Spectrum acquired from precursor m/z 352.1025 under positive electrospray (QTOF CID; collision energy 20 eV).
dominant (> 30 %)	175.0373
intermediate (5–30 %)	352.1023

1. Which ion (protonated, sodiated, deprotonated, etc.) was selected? [M+H]+
2. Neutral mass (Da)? 351.0943
3. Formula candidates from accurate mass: C15H12F3N5O2 (+2.6 ppm), C10H23Cl2N3O6 (-3.3 ppm), C10H22ClNO10 (+5.7 ppm), C11H19FN5O3PS (+6.3 ppm), C11H23F2NO5S2 (-9.5 ppm); 93 CHNOPSFCl formulas within 10 ppm
4. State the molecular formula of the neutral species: C15H12F3N5O2
5. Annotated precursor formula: C15H13F3N5O2+
6. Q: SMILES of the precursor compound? Cn1nnc2c(C(=O)NCc3ccc(OC(F)(F)F)cc3)ccnc21
